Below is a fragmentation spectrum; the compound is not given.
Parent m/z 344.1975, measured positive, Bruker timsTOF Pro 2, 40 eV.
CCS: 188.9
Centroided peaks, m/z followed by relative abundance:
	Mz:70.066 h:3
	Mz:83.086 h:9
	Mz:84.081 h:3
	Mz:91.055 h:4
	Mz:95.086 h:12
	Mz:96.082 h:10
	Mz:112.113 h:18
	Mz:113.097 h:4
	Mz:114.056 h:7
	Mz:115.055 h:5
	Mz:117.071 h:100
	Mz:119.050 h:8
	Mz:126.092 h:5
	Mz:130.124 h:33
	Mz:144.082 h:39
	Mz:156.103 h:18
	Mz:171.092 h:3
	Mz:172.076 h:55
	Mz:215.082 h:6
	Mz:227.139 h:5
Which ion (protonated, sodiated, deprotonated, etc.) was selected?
[M+H]+
Based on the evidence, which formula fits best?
C19H25N3O3
Write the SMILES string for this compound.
Cc1ccc(-c2nc(CNC(=O)N3CCC(C)(CO)CC3)co2)cc1
Name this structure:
4-(hydroxymethyl)-4-methyl-N-{[2-(4-methylphenyl)-1,3-oxazol-4-yl]methyl}piperidine-1-carboxamide
